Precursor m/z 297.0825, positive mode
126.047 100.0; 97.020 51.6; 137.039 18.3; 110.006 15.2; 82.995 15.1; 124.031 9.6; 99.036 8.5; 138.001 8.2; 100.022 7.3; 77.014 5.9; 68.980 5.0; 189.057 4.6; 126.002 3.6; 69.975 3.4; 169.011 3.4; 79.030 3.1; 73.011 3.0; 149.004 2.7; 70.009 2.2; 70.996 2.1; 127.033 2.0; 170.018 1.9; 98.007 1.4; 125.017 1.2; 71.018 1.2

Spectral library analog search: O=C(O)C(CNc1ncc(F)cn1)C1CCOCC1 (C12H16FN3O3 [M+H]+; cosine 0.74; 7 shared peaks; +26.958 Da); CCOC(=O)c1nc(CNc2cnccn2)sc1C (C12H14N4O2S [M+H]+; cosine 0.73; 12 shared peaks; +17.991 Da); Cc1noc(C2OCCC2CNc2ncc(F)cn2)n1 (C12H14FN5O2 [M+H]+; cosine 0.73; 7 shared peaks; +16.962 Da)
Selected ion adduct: [M+H]+
What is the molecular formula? C12H13FN4O2S
MS2 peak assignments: 126.047 C5H5FN3+, 124.031 C5H3FN3+, 110.006 C5H4NS+, 97.020 C4H2FN2+, 82.995 C4H3S+
Canonical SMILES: CCOC(=O)c1nc(CNc2cc(F)ncn2)sc1C
MS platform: Bruker timsTOF Pro 2
CE: 60 eV
Collision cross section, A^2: 163.4
